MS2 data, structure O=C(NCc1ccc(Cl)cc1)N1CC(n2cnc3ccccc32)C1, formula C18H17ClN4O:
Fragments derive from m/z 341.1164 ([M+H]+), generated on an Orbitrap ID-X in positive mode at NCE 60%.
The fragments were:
56.049 / 1.00; 119.060 / 0.41; 125.015 / 0.15; 145.076 / 0.09
